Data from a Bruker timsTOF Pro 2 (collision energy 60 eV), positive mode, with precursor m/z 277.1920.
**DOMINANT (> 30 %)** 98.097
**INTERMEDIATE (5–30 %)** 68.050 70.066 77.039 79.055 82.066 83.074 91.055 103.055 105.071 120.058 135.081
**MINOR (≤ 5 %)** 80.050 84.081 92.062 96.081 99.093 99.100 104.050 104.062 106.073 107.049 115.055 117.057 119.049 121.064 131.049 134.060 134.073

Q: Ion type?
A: [M+H]+
Q: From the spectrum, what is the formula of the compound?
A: C16H24N2O2
Q: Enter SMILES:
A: CCN(CC(=O)NCCc1cccc(OC)c1)C1CC1
